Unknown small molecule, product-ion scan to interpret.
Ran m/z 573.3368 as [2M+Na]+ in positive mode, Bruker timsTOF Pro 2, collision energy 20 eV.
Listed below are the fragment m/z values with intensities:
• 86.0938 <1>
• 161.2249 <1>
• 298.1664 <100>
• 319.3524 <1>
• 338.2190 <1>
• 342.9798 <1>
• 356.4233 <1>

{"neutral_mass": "275.1746", "precursor_ion": "C28H42N10NaO2+", "formula": "C14H21N5O", "rdbe": "7", "smiles": "Cc1nnc2ccc(NCC3CCOC(C)(C)C3)nn12", "name": "N-[(2,2-dimethyloxan-4-yl)methyl]-3-methyl-[1,2,4]triazolo[4,3-b]pyridazin-6-amine"}
